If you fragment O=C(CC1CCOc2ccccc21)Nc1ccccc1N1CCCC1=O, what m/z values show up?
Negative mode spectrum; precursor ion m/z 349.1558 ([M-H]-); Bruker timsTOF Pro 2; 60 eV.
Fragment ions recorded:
strong (above 30% of base peak): 117.0453 [C7H5N2-], 131.0617 [C8H7N2-], 155.0618 [C10H7N2-], 157.0772 [C10H9N2-] | medium (5-30%): 107.0616 [C6H7N2-], 117.0343 [C8H5O-], 130.0529, 133.0409 [C7H5N2O-], 145.0665 [C10H9O-], 145.0768 [C9H9N2-], 147.0819 [C10H11O-] | weak (below 5%): 132.0575 [C9H8O-]
CCS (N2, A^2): 188.1
